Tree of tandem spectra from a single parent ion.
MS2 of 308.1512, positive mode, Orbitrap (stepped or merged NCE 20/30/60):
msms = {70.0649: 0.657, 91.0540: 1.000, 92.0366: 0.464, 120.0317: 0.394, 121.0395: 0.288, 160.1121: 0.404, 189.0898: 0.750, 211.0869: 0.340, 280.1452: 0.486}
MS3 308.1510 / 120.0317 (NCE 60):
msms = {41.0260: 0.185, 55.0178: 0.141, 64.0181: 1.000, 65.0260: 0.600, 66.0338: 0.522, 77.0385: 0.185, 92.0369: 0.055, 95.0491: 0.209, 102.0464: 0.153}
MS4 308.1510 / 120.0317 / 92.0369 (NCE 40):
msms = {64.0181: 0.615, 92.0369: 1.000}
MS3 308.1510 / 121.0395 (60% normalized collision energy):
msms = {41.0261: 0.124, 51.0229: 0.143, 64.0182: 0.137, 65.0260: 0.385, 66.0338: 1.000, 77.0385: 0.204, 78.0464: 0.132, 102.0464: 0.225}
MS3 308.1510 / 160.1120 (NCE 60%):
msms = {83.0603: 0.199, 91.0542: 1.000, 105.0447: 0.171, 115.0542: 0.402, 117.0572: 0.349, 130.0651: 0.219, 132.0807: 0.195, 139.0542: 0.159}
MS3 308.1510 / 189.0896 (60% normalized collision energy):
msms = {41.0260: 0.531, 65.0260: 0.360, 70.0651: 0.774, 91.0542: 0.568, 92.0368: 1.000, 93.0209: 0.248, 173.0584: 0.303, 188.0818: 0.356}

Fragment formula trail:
C17H18N5O+, minus C6H4N4O gives C11H14N+
adduct: [M+H]+
formula: C17H17N5O
smiles: O=C(c1ccc2nnnn2c1)N1CCCC1Cc1ccccc1
